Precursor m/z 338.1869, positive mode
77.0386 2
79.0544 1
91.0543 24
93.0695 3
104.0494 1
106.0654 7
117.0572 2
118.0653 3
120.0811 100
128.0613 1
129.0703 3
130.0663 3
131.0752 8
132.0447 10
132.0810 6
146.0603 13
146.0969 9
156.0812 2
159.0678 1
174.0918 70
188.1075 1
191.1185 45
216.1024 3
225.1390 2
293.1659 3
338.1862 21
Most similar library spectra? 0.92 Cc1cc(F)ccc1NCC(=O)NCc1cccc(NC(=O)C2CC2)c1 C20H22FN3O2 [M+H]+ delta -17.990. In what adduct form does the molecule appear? [M+H]+. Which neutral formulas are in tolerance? C20H23N3O2 (+1.8 ppm), C17H27ClF3N (+3.6 ppm), C13H28N3O5P (+8.8 ppm); 29 CHNOPSFCl formulas within 10 ppm. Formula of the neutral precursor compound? C20H23N3O2. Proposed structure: Cc1ccccc1NCC(=O)NCc1cccc(NC(=O)C2CC2)c1. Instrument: Bruker timsTOF Pro 2. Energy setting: 20/40/60 eV combined. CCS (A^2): 179.5.
